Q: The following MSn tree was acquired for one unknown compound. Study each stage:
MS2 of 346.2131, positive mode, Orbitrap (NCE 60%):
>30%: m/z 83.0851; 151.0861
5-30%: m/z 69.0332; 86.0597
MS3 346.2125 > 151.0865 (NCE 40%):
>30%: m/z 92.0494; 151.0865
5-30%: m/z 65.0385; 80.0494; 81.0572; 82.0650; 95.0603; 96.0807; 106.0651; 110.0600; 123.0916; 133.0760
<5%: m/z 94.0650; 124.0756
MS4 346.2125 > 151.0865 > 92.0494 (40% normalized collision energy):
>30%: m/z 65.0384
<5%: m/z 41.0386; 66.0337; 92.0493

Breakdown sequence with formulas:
C19H28N3O3+ -(C11H17NO2)-> C8H11N2O+ -(C2H5NO)-> C6H6N+
{"adduct": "[M+H]+", "formula": "C19H27N3O3", "smiles": "Cc1cnc2c(c1)N(C(=O)CC(C)NC(=O)C1CCCCC1)CCO2"}
